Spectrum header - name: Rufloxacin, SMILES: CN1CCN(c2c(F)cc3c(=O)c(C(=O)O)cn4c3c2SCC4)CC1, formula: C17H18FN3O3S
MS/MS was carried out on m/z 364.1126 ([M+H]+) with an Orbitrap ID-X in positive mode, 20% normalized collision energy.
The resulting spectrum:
        Product m/z  Relative intensity                 Ion
-----------------------------------------------------------
            263.065                  11        C13H12FN2OS+
            320.123                 100        C16H19FN3OS+
            364.112                  78       C17H19FN3O3S+
